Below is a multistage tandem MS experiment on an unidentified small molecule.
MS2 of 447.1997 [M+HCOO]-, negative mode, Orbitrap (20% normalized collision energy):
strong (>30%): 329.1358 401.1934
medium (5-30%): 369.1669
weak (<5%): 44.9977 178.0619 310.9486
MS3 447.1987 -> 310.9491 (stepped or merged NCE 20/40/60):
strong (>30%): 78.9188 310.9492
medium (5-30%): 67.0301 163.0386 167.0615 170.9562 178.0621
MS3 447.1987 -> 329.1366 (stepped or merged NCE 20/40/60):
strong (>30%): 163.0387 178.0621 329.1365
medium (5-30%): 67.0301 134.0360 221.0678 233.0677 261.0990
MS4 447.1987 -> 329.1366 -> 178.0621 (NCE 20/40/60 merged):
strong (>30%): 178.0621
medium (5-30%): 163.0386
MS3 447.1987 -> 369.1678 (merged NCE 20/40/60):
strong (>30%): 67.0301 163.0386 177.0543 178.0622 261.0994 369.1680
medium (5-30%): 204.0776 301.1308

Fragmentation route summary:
C20H27N6O6- -(C5H10O3)-> C15H17N6O3- -(C7H9N3O)-> C8H8N3O2-
C20H27N6O6- -(C2H6O3)-> C18H21N6O3-
Formula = C19H26N6O4
Smiles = O=c1c2cc(C(=O)NCCCn3ccnc3)n(CCCOC)c2n(C)c(=O)n1C
